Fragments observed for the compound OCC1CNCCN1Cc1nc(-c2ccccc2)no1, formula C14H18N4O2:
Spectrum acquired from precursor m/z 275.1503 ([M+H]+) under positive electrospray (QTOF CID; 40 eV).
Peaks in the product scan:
mass = np.array([74.061, 82.065, 83.061, 84.069, 85.077, 86.061, 97.076, 98.084, 99.092, 100.076, 111.092, 114.079, 129.103])
rel = np.array([33, 54, 54, 83, 24, 56, 21, 265, 184, 104, 47, 152, 999])
Ion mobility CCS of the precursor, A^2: 168.6
